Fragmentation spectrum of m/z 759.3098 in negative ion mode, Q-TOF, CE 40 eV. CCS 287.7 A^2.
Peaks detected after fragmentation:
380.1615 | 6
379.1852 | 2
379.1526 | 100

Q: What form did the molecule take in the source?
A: [2M-H]-
Q: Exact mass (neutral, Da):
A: 380.1597
Q: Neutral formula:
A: C19H20N6O3
